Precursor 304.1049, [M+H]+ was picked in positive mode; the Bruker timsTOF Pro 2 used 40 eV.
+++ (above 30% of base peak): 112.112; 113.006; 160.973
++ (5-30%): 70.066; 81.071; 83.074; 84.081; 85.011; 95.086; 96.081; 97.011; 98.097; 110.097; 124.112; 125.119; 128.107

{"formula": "C13H21NO3S2", "smiles": "C1CCC(CCO)CCN1S(=O)(=O)c1sccc1C"}
